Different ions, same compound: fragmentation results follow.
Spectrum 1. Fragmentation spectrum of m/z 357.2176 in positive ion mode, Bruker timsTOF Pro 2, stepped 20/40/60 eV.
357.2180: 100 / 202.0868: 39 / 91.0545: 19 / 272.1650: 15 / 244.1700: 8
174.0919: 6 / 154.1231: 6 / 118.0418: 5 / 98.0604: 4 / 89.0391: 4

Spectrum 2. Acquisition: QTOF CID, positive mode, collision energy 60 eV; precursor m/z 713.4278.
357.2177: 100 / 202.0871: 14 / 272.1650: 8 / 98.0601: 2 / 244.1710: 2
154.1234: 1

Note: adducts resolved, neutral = 356.2103 from 357.2176 as [M+H]+, 356.2103 from 713.4278 as [2M+H]+.
Question: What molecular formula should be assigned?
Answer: C21H28N2O3
Question: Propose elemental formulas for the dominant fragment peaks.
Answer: from the [M+H]+ precursor, 272.1650 C17H22NO2+, 244.1700 C16H22NO+, 202.0868 C12H12NO2+, 174.0919 C11H12NO+, 91.0545 C7H7+
Question: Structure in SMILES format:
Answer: CC1N(C(=O)c2ccc(CN3CCCC3=O)cc2)CCC12CCOCC2
